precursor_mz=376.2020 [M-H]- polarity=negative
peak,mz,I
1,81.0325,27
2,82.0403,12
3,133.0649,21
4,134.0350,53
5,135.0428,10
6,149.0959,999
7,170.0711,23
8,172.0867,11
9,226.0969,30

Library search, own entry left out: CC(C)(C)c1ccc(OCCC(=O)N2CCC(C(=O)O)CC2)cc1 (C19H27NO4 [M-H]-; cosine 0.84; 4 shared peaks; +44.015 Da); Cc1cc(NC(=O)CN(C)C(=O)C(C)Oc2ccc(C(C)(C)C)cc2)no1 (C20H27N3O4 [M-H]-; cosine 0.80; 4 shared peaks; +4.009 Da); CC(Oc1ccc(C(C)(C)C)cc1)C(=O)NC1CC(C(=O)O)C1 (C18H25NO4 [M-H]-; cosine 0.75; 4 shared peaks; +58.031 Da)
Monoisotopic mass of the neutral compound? 377.2103
Formula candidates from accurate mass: C18H28ClN7 (-0.5 ppm), C18H27F4N3O (+0.7 ppm), C13H25F2N9O2 (-1.7 ppm), C15H28F5N3O2 (-2.4 ppm), C23H27N3O2 (-2.8 ppm); 22 CHNOPSFCl formulas within 5 ppm
Neutral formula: C23H27N3O2
Structure, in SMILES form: Cc1ccc(C(C)C)c(OC(C)C(=O)Nc2ccnn2Cc2ccccc2)c1
Instrument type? Orbitrap ID-X
Which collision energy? NCE 60
